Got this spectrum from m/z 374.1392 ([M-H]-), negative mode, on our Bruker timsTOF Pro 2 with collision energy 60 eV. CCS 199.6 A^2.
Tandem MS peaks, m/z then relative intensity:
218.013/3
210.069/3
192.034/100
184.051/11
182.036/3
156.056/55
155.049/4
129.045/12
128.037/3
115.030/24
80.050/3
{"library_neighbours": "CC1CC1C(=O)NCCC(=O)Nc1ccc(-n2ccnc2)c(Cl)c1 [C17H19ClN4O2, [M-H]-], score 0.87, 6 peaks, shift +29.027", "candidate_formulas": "C18H22ClN5O2 (+0.7 ppm), C12H23F2N3O8 (+3.1 ppm), C21H20F3NO2 (+5.0 ppm), C13H24F3N3O4S (+6.7 ppm), C12H29N3O6S2 (-8.8 ppm); 88 CHNOPSFCl formulas within 10 ppm", "formula": "C18H22ClN5O2", "precursor_ion": "C18H21ClN5O2-", "fragments": "210.069 C11H13ClNO-; 192.034 C9H7ClN3-; 184.051 C10H6N3O-; 156.056 C9H6N3-; 80.050 C5H6N-", "rdbe": "10", "name": "N4-[3-chloro-4-(1H-imidazol-1-yl)phenyl]-N1,N1-dimethylpiperidine-1,4-dicarboxamide", "smiles": "CN(C)C(=O)N1CCC(C(=O)Nc2ccc(-n3ccnc3)c(Cl)c2)CC1"}
